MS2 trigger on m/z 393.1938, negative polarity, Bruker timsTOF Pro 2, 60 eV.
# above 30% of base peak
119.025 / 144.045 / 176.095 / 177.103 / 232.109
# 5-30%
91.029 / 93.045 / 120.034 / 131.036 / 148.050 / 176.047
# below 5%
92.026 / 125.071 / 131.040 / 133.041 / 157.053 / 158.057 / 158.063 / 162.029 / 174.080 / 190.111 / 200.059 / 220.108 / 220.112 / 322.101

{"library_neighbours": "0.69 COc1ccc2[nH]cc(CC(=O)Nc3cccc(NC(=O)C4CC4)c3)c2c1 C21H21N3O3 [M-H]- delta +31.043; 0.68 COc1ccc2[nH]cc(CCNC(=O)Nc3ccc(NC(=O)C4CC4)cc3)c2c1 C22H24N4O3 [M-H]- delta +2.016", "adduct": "[M-H]-", "neutral_mass": "394.2005", "candidate_formulas": "C22H26N4O3 (+1.5 ppm), C15H23FN10O2 (+5.4 ppm), C12H27ClF4N8 (+7.0 ppm); 71 CHNOPSFCl formulas within 10 ppm", "formula": "C22H26N4O3", "rdbe": "12", "groups": "amide, methoxy, benzene ring, pyridine, indole", "smiles": "CC(C)(C)C(=O)Nc1ccc(C(=O)NCCc2c[nH]c3ccc(OC)cc23)cn1"}
